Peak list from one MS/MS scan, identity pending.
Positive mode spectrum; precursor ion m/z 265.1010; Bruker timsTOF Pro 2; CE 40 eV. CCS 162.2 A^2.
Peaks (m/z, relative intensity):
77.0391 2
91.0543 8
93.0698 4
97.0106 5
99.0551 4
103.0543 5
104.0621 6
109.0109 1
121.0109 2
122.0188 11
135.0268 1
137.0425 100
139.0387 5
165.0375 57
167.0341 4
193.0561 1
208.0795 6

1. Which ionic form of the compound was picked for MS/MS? [M+H]+
2. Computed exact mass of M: 264.0932
3. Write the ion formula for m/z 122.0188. C7H6S+
4. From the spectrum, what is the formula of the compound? C13H16N2O2S
5. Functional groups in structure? amide; lactam; thioether; benzene ring; piperazine
6. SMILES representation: CSc1ccc(C)c(C(=O)N2CCNC(=O)C2)c1
7. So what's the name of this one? 4-[2-methyl-5-(methylsulfanyl)benzoyl]piperazin-2-one
